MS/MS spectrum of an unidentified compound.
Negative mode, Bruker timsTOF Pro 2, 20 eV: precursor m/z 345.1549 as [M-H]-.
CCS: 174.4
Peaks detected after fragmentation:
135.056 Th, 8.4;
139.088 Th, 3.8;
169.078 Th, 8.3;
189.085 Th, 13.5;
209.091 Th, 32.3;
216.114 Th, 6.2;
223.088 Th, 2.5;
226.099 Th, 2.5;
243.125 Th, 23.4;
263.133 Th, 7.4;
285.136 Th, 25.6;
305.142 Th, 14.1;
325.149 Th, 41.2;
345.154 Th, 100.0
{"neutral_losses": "FH (hydrogen fluoride) to 325.149", "formula": "C15H21F3N4O2", "smiles": "CC(=O)NC1CCC(C(F)(F)F)N(C(=O)CCc2ccnn2C)C1"}
